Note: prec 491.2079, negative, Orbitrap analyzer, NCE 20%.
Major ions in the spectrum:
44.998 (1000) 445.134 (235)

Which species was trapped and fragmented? [M+HCOO]-. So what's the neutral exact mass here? 446.2100. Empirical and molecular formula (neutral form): C21H30N6O3S. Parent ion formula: C22H31N6O5S-. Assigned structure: CC(C)n1cnc(S(=O)(=O)N2CCCC(C(=O)N3CCN(c4ccccn4)CC3)C2)c1. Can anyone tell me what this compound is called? 1-(1-{[1-(PROPAN-2-YL)-1H-IMIDAZOL-4-YL]SULFONYL}PIPERIDINE-3-CARBONYL)-4-(PYRIDIN-2-YL)PIPERAZINE.
